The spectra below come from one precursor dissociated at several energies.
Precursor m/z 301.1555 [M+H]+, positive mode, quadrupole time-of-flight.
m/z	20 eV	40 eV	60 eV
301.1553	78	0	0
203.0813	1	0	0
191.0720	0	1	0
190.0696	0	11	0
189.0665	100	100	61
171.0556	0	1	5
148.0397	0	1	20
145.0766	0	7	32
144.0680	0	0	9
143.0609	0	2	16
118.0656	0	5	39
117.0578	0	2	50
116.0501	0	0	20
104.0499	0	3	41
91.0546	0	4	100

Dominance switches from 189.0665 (C10H9N2O2+) to 91.0546 (C7H7+) across the collision energy range.
FRAGMENTS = 189.0665 C10H9N2O2+; 145.0766 C9H9N2+; 143.0609 C9H7N2+; 91.0546 C7H7+
FORMULA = C17H20N2O3
SMILES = COC1CCC(OC(=O)c2ccc(-n3ccnc3)cc2)CC1
